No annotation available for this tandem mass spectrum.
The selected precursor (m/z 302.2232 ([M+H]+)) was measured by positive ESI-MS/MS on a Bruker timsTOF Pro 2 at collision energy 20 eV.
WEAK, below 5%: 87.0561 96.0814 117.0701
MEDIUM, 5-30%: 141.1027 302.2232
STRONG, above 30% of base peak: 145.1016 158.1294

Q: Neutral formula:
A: C18H27N3O
Q: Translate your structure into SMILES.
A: N(C1CCN(CC(N)=O)CC1)C1CCCCc2ccccc21
Q: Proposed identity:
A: 2-[4-({6,7,8,9-tetrahydro-5H-benzo[7]annulen-5-yl}amino)piperidin-1-yl]acetamide
